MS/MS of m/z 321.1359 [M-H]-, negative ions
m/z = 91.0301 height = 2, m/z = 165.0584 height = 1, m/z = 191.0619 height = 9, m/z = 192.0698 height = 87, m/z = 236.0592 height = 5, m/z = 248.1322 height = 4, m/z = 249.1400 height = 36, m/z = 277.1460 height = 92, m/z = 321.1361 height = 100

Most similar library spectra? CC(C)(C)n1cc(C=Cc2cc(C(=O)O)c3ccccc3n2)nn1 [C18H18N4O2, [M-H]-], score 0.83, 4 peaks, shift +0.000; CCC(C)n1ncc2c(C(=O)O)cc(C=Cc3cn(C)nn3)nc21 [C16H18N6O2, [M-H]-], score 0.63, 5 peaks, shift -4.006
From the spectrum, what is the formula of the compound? C18H18N4O2
Key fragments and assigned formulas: 277.1460 C17H17N4-
Compute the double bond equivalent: 12
Structure, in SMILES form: CC(C)(C)n1cc(C=Cc2ccc3cc(C(=O)O)ccc3n2)nn1
Which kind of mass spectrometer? Bruker timsTOF Pro 2
CE: 20/40/60 eV combined
CCS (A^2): 200.5
